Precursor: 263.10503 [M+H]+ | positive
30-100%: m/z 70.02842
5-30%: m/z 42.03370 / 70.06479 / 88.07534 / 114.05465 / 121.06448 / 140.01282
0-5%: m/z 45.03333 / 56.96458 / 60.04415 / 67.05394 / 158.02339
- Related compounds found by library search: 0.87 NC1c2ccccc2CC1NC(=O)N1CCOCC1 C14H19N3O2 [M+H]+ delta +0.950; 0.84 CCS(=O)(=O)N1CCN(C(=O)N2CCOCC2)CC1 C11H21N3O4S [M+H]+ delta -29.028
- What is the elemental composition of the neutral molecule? C10H18N2O4S
- MS2 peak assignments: 88.07534 C4H10NO+; 70.02842 C3H4NO+; 42.03370 C2H4N+
- Key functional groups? sulfone, urea, morpholine
- Molecular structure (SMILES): O=C(NC1CCCS(=O)(=O)C1)N1CCOCC1
- Which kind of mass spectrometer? Orbitrap ID-X
- Collision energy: NCE 60
